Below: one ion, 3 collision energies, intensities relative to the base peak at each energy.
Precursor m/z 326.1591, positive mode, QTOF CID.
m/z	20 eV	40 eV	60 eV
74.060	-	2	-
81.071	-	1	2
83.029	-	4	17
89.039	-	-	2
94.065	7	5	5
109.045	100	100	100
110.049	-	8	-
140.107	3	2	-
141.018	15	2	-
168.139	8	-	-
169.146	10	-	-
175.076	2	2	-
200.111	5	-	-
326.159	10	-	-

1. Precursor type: [M+H]+
2. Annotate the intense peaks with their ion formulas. 141.018 C7H6FS+, 109.045 C7H6F+
3. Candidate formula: C17H24FNO2S
4. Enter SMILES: CC(C(=O)NCC1CCCCC1)S(=O)Cc1ccc(F)cc1
5. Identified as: N-(cyclohexylmethyl)-2-[(4-fluorophenyl)methanesulfinyl]propanamide
